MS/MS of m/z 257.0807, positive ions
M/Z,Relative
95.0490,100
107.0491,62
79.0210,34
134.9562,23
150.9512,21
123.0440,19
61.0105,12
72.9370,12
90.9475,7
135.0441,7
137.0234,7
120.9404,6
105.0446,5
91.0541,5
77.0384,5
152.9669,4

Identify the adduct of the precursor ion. [M+H]+
State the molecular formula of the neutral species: C15H12O4
Fragment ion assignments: 137.0234 C7H5O3+; 135.0441 C8H7O2+; 123.0440 C7H7O2+; 107.0491 C7H7O+; 95.0490 C6H7O+; 91.0541 C7H7+; 77.0384 C6H5+
Which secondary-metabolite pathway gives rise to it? Shikimates and Phenylpropanoids > Isoflavonoids
Which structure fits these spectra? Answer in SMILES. O=C1c2ccc(O)cc2OCC1c1ccc(O)cc1
Chemical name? dihydrodaidzein
Organism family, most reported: Fabaceae
MS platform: Orbitrap ID-X
Energy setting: NCE 60%
